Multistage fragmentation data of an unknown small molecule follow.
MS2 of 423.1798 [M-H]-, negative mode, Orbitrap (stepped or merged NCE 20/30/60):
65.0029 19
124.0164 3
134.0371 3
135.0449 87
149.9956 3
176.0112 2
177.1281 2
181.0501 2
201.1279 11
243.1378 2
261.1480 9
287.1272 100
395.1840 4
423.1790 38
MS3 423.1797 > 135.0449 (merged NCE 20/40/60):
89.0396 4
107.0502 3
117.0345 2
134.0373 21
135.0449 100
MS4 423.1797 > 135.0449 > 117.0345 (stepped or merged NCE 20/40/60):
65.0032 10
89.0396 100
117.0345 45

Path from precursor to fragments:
C25H27O6- -(C17H20O4)-> C8H7O2- -(H2O)-> C8H5O-
{"formula": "C25H28O6", "smiles": "CC(C)=CCCC(C)=CCc1c(O)cc2c(c1O)C(=O)CC(c1ccc(O)c(O)c1)O2", "name": "Nymphaeol a"}
